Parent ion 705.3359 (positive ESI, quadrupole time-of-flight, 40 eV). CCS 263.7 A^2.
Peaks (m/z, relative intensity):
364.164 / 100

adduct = [2M+Na]+
formula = C19H23N3O3
fragments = 364.164 C19H23N3NaO3+
